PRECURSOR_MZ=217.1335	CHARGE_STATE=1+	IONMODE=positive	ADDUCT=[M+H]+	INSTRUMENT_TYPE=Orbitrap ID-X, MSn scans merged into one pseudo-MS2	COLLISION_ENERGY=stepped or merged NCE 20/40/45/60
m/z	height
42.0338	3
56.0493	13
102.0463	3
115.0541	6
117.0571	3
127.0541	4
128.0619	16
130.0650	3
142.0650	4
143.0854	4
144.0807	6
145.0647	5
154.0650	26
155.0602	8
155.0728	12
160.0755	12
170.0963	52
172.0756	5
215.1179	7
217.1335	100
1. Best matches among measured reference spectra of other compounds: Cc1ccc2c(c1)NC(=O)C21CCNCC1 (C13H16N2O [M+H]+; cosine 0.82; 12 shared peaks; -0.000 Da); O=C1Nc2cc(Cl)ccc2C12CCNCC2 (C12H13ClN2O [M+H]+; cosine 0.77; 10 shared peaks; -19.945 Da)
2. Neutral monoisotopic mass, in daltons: 216.1263
3. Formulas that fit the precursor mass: C13H16N2O (-0.2 ppm)
4. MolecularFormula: C13H16N2O
5. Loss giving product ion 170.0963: CH5NO
6. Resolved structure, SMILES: Cc1ccc2c(c1)C1(CCNCC1)C(=O)N2
